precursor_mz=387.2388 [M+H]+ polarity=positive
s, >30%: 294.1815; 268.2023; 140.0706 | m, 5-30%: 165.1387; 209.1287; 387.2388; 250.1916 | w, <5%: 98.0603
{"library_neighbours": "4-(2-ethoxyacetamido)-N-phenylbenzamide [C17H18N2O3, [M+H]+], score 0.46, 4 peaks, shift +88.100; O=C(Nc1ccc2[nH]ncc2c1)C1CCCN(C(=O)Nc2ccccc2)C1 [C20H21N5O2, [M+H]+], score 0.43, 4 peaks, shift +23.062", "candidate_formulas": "C11H28F2N10O3 (+0.3 ppm), C21H30N4O3 (-0.7 ppm), C14H30N10OS (-2.5 ppm), C14H36ClN6O2P (-2.8 ppm); 27 CHNOPSFCl formulas within 5 ppm", "formula": "C21H30N4O3", "fragments": "294.1815 C15H24N3O3+; 268.2023 C14H26N3O2+; 140.0706 C7H10NO2+", "smiles": "CN(CC1CCN(C(=O)Nc2ccccc2)CC1)C(=O)CCN1CCCC1=O", "instrument": "Orbitrap ID-X", "collision_energy": "NCE 20%"}
